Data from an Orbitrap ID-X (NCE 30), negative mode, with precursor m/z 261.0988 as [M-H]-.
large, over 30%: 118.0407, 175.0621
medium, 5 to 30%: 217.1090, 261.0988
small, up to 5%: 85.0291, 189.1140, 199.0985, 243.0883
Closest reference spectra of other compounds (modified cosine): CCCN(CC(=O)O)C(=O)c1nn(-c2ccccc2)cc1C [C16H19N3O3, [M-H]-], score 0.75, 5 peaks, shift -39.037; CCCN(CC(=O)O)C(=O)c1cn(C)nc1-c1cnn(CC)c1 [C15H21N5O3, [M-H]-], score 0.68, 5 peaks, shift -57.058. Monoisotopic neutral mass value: 262.1066. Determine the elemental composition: C12H14N4O3. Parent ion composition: C12H13N4O3-. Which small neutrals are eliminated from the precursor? CO2 (carbon dioxide) to 217.1090. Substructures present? carboxylic acid, amide, pyrimidine. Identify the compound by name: 4-[methyl(7H-pyrrolo[2,3-d]pyrimidine-4-carbonyl)amino]butanoic acid. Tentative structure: CN(CCCC(=O)O)C(=O)c1ncnc2[nH]ccc12.
